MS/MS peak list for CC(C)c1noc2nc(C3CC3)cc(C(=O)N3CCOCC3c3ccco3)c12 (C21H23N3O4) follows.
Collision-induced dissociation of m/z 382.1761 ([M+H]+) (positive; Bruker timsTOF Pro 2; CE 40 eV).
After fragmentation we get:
159.0562 / 11% C9H7N2O+
161.0716 / 33% C9H9N2O+
186.0675 / 15% C10H8N3O+
187.0524 / 28%
188.0483 / 9%
202.0805 / 9%
203.0726 / 24%
230.0936 / 100% C12H12N3O2+
Ion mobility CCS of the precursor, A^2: 187.5
